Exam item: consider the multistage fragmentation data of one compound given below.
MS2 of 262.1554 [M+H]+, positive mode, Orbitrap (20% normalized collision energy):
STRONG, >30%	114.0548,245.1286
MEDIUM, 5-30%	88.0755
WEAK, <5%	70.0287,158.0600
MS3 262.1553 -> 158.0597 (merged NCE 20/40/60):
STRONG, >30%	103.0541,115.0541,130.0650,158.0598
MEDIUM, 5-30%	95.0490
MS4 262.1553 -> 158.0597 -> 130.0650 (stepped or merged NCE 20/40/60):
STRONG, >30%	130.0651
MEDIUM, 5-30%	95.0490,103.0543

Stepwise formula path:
C14H20N3O2+ -(C4H12N2O)-> C10H8NO+ -(CO)-> C9H8N+
FORMULA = C14H19N3O2
SMILES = NC1c2ccccc2CC1NC(=O)N1CCOCC1
